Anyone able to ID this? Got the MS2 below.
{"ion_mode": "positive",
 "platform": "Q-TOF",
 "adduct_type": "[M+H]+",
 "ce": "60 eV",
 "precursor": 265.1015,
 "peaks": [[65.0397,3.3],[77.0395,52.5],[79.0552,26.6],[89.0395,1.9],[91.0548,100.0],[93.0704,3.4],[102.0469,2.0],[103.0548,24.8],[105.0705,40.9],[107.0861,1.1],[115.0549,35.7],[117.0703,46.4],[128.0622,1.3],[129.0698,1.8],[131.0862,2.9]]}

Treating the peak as [M+H]+ leaves a neutral of 265.1015 - 1.0073 = 264.0942 Da.
24 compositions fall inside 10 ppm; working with C13H16N2O2S (+3.7 ppm; RDBE 7).
What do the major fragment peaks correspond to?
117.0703 C9H9+, loss of C4H8N2O2S
115.0549 C9H7+, loss of C4H10N2O2S
79.0552 C6H7+, loss of C7H10N2O2S
77.0395 C6H5+, loss of C7H12N2O2S; phenyl
Match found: C13H16N2O2S / CC(C)(C)c1ccc(S(=O)(=O)n2ccnc2)cc1
